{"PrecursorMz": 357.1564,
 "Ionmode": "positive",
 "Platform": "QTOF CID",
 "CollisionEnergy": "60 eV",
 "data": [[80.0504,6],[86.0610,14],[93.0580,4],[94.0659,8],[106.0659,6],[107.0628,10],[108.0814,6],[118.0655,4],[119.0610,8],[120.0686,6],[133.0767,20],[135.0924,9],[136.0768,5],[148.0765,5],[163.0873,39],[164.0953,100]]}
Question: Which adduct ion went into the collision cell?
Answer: [M+H]+
Question: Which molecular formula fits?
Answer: C18H20N4O4
Question: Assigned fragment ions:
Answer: 164.0953 C9H12N2O+; 163.0873 C9H11N2O+; 135.0924 C8H11N2+; 133.0767 C8H9N2+; 119.0610 C7H7N2+; 107.0628 C6H7N2+; 94.0659 C6H8N+; 86.0610 C4H8NO+
Question: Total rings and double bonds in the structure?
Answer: 11
Question: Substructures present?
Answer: amide, benzene ring, pyridine, morpholine
Question: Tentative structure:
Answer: NC(=O)COc1ccc(NC(=O)c2cncc(N3CCOCC3)c2)cc1
